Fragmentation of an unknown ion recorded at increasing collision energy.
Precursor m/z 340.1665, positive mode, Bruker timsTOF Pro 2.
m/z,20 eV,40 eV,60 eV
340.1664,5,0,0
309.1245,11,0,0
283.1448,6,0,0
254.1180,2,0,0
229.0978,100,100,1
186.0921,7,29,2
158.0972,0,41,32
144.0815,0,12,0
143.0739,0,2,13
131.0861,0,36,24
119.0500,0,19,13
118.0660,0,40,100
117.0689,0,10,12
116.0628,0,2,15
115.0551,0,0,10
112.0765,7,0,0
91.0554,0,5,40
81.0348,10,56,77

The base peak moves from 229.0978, C13H13N2O2+, at the lowest energy to 118.0660, C8H8N+, at the highest.
ADDUCT	[M+H]+
FORMULA	C19H21N3O3
SMILES	Cc1ccc(-c2nc(CCNC(=O)N(C)Cc3ccco3)co2)cc1
